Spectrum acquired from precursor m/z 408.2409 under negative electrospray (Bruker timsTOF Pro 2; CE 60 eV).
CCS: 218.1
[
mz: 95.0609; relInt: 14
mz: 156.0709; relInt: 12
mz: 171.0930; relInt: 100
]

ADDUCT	[M-H]-
NEUTRAL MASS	409.2478
CANDIDATE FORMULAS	C23H31N5O2 (+1.0 ppm), C15H35N7O4S (+2.6 ppm), C28H31N3 (-8.8 ppm); 36 CHNOPSFCl formulas within 10 ppm
FORMULA	C23H31N5O2
FRAGMENTS	171.0930 C11H11N2-; 156.0709 C10H8N2-; 95.0609 C5H7N2-
GROUPS	amide, tertiary amine, benzene ring, piperidine, pyrrolidine, pyrazole
SMILES	c1(C)cc(C)nn1-c1ccc(C(=O)NC2CC3CCC(C2)N3CC(=O)N(C)C)cc1
